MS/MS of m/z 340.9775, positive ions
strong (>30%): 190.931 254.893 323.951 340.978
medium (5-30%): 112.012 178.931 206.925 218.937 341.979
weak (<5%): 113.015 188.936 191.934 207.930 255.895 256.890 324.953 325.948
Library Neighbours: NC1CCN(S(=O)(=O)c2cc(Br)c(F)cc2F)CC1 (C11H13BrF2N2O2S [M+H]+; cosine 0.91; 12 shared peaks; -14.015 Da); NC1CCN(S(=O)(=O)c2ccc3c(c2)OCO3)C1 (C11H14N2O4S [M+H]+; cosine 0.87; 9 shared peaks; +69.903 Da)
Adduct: [M+H]+
Formula: C10H11BrF2N2O2S
Fragments: 323.951 C10H9BrF2NO2S+, 254.893 C6H2BrF2O2S+, 190.931 C6H2BrF2+, 112.012 C6H2F2+
Neutral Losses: H3N (ammonia) to 323.951
Smiles: NC1CCN(S(=O)(=O)c2cc(Br)c(F)cc2F)C1
Instrument: Bruker timsTOF Pro 2
Collision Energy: 20/40/60 eV combined
